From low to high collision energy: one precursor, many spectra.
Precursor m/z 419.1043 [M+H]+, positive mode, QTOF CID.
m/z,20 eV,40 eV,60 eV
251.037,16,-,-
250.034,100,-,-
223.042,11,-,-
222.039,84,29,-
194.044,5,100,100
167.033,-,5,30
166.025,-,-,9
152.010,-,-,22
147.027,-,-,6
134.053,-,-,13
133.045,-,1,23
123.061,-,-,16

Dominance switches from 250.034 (C12H9FNO2S+) to 194.044 (C10H9FNS+) across the collision energy range.
FRAGMENTS	250.034 C12H9FNO2S+; 194.044 C10H9FNS+; 134.053 C9H7F+; 133.045 C9H6F+
FORMULA	C21H17F3N2O2S
SMILES	c1cc(-c2c(C)sc(=O)n2CC(=O)N2CCCc3c(F)cc(F)cc32)ccc1F
